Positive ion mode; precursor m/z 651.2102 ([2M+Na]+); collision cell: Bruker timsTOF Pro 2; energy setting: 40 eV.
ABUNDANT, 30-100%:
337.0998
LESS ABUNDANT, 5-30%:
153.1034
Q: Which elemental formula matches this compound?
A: C14H19FN2O3S
Q: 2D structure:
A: O=C(CN1CCCS(=O)(=O)CC1)NCc1ccccc1F
